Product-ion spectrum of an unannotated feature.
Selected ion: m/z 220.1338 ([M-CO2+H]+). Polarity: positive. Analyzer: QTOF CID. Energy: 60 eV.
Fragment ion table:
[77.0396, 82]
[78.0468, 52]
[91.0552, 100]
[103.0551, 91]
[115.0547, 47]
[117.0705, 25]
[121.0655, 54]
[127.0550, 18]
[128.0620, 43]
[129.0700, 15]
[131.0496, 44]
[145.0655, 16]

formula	C14H17NO4
groups	carboxylic acid, amide, methoxy, benzene ring
smiles	C1(NC(=O)c2cccc(C(=O)O)c2)CCC(OC)C1
